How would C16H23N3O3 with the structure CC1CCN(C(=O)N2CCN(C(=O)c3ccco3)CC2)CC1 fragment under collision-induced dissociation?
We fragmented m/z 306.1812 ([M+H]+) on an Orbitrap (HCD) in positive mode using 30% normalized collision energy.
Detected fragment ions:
peak_mz=55.0540 | abundance=8
peak_mz=83.0851 | abundance=14
peak_mz=84.0804 | abundance=3
peak_mz=95.0123 | abundance=5
peak_mz=126.0909 | abundance=100
